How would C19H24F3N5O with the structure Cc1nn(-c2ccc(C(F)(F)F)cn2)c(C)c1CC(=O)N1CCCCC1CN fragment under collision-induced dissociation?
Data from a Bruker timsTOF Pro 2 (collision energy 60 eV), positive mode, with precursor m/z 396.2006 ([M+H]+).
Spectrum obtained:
**dominant** 254.0909 [C12H11F3N3+]
**intermediate** 213.0643 237.0646 [C12H8F3N2+] 227.0801 146.0218 [C6H3F3N+] 98.0974 [C6H12N+] 187.0485 238.0633
**minor** 184.0878 168.0690 81.0707 [C6H9+] 144.0690 217.0579
CCS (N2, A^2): 201.4
